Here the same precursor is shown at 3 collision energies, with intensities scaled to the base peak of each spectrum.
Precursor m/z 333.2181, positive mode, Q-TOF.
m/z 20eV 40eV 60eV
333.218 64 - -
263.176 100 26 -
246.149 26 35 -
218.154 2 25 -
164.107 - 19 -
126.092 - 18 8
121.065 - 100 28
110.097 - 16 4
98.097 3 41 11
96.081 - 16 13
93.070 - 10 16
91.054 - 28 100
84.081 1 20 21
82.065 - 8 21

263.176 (C15H23N2O2+) is most intense at low collision energy but is overtaken by 91.054 (C7H7+) at high collision energy.
- How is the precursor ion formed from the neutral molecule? [M+H]+
- For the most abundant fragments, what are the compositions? 263.176 C15H23N2O2+; 246.149 C15H20NO2+; 218.154 C14H20NO+; 164.107 C10H14NO+; 126.092 C7H12NO+; 121.065 C8H9O+; 110.097 C7H12N+; 98.097 C6H12N+
- Which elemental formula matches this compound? C19H28N2O3
- Predicted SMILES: CCCC(=O)NCC1CCCN(C(=O)COc2cccc(C)c2)C1
